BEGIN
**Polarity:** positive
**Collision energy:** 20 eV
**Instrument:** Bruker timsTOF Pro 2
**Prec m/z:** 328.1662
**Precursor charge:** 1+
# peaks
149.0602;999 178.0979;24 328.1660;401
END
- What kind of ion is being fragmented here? [M+H]+
- Neutral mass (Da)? 327.1583
- Which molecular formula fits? C18H21N3O3
- Fragmentation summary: 149.0602 C9H9O2+
- Notes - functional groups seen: tertiary amine, benzene ring, pyrimidine
- Structural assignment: CCOc1ncnc2c1CN(Cc1cccc3c1OCCO3)CC2
